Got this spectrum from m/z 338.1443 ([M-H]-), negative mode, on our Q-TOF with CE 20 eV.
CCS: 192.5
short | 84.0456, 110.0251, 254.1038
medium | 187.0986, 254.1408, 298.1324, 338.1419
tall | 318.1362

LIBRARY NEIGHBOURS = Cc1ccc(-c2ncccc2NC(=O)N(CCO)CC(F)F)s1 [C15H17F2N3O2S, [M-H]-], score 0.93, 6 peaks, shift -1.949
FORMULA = C15H19F2N5O2
FRAGMENTS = 318.1362 C15H17FN5O2-; 254.1408 C14H16N5-; 187.0986 C10H11N4-
NEUTRAL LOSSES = FH (hydrogen fluoride) to 318.1362
SMILES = N(C(=O)N(CCO)CC(F)F)c1ccc(-n2nc(C)cc2C)nc1
